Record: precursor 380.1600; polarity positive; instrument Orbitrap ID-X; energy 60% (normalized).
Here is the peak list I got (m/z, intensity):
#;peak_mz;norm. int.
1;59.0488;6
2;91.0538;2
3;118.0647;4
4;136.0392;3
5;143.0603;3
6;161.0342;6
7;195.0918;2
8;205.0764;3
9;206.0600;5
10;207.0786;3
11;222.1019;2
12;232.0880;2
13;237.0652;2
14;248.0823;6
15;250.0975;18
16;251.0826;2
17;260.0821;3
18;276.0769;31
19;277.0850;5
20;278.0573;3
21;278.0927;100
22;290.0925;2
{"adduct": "[M+H]+", "formula": "C21H21N3O4", "class": "Diazanaphthalenes / Benzodiazines", "smiles": "n1cnc2cc(OCCOC)c(OCCO)cc2c1Nc1cccc(C#C)c1"}
